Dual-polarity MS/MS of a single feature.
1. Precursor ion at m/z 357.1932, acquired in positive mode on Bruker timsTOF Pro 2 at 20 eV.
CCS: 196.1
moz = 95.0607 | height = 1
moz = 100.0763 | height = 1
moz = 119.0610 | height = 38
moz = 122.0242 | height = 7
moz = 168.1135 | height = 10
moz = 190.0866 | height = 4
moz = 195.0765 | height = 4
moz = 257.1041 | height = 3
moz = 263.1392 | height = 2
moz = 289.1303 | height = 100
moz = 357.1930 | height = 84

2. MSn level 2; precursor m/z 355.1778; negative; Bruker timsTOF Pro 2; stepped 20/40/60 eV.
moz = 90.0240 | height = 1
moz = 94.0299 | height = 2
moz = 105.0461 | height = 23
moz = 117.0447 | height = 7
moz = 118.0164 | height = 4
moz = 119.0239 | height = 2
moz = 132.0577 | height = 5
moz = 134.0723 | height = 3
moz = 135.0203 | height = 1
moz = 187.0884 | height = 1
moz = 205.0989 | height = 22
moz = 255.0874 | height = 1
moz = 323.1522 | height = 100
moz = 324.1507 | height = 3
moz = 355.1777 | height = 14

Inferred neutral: 356.1859 from 357.1932 as [M+H]+; 356.1851 from 355.1778 as [M-H]-
{"formula": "C19H24N4O3", "fragments": "from the [M-H]- precursor, 323.1522 C18H19N4O2-, 205.0989 C11H13N2O2-, 132.0577 C7H6N3-, 117.0447 C7H5N2-, 105.0461 C6H5N2-", "smiles": "COC1CC(c2ncc[nH]2)N(C(=O)c2ccc(OC3CCCC3)nc2)C1"}
